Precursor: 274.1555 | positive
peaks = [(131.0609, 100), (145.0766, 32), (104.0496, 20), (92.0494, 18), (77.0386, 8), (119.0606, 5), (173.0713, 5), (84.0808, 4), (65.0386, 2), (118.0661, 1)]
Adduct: [M+H]+
Candidate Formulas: C15H19N3O2 (+1.8 ppm), C12H20FN3O3 (-2.4 ppm), C9H21F2N3O4 (-6.5 ppm), C10H19F4N3O (+6.6 ppm), C8H16FN9O (+7.5 ppm); 12 CHNOPSFCl formulas within 10 ppm
Formula: C15H19N3O2
Fragments: 173.0713 C10H9N2O+; 145.0766 C9H9N2+; 131.0609 C8H7N2+; 119.0606 C7H7N2+; 104.0496 C7H6N+; 92.0494 C6H6N+; 84.0808 C5H10N+; 77.0386 C6H5+
Smiles: O=C(CCc1nc2ccccc2[nH]1)N1CCCC(O)C1
Instrument: Bruker timsTOF Pro 2
Collision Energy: 60 eV
Ccs: 164.6
